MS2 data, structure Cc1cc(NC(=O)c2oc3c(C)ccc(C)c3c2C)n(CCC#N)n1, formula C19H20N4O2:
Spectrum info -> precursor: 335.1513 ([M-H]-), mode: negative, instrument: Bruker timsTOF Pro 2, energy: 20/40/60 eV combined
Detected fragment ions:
**S (above 30% of base peak)** 122.0358 [C5H4N3O-],282.1253 [C16H16N3O2-]
**M (5-30%)** 159.0813 [C11H11O-]
**W (below 5%)** 157.0658 [C11H9O-],335.1508 [C19H19N4O2-]
Collision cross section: 258.3
